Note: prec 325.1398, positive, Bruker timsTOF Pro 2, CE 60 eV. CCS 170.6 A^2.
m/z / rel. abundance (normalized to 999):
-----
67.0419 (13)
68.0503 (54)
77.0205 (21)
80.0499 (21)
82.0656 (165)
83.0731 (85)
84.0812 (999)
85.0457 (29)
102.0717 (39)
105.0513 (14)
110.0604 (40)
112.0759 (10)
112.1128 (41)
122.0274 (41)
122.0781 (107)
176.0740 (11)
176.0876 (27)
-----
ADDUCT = [M+H]+
FORMULA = C13H22F2N2O3S
SMILES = O=S(=O)(CC)N1CCCC(C(=O)N2CC(CC(F)F)C2)C1
